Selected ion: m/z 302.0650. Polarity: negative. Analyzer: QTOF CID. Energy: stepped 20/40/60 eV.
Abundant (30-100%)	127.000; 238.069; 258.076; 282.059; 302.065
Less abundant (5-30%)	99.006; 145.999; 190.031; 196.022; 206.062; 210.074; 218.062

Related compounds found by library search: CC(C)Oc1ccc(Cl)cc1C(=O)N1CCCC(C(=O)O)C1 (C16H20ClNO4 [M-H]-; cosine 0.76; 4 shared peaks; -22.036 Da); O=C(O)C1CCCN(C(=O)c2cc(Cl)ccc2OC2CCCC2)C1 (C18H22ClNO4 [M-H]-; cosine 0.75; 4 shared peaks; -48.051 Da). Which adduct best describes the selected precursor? [M-H]-. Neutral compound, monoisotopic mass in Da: 303.0718. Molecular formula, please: C13H12F3NO4. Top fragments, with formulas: 282.059 C13H10F2NO4-, 258.076 C12H11F3NO2-, 238.069 C12H10F2NO2-, 218.062 C12H9FNO2-, 196.022 C9H4F2NO2-, 190.031 C10H5FNO2-, 145.999 C6HF3O-, 127.000 C6HF2O-. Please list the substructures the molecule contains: carboxylic acid; amide; phenol; benzene ring; piperidine; aryl fluoride. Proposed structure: O=C(O)C1CCCCN1C(=O)c1cc(F)c(F)c(O)c1F.
